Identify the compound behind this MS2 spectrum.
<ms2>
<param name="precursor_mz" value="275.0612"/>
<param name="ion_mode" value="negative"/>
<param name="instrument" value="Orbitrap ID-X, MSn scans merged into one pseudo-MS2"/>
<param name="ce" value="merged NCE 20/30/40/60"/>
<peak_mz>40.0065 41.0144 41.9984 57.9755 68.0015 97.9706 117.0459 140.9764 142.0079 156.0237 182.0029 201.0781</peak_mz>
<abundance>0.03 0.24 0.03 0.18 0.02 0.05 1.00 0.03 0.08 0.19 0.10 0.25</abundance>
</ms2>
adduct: [M-H]-
neutral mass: 276.0681
precursor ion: C12H11N4O2S-
fragments: 182.0029 C6H4N3O2S-; 156.0237 C5H6N3OS-; 57.9755 CNS-
diagnostic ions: 41.9984 = cyanate
formula: C12H12N4O2S
rdbe: 9
groups: amide; thioether; benzene ring
smiles: Cc1n[nH]c(SCC(=O)Nc2ccccc2)nc1=O
